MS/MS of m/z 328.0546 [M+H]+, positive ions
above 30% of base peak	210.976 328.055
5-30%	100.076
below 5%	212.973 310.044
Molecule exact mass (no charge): 327.0470. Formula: C14H18BrNO3. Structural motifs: amide; alcohol; benzene ring; piperidine; aryl bromide. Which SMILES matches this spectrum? CCc1ccc(Br)cc1C(=O)N1CC(O)CC(O)C1. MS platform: Bruker timsTOF Pro 2. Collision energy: 20 eV. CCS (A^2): 165.2.
